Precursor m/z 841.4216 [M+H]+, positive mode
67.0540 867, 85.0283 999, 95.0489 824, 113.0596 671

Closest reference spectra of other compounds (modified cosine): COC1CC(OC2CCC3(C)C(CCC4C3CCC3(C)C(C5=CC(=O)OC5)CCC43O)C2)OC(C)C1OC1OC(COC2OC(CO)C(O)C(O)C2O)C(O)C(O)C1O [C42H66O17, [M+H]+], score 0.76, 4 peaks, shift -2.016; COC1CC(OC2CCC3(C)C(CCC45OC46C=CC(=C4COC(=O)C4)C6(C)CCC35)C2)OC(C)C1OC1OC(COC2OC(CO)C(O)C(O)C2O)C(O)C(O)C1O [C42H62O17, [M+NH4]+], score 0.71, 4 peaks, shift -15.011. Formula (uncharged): C42H64O17. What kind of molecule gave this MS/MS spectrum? Organooxygen compounds / Carbohydrates and carbohydrate conjugates. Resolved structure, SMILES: C1(C2=CC(=O)OC2)CCC23CCC4CC(OC5CC(OC)C(OC6OC(COC7OC(CO)C(O)C(O)C7O)C(O)C(O)C6O)C(C)O5)CCC4(C)C2CCC1(C)C3=O. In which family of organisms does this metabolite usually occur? Apocynaceae. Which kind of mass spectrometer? Orbitrap ID-X. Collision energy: 60% (normalized).
